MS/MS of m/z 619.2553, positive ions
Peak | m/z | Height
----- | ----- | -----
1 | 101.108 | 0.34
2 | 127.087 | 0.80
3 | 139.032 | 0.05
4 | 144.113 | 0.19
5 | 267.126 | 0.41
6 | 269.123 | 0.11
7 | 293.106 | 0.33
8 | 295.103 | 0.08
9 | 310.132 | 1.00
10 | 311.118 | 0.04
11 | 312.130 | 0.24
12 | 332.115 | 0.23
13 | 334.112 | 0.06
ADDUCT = [2M+H]+
FORMULA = C15H20ClN3O2
GROUPS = amide, urea, benzene ring, aryl chloride
SMILES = Cc1cccc(CC(=O)N2CCCN(C(N)=O)CC2)c1Cl
NAME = 4-[2-(2-chloro-3-methylphenyl)acetyl]-1,4-diazepane-1-carboxamide
INSTRUMENT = Bruker timsTOF Pro 2
COLLISION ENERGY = 40 eV
CCS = 230.8
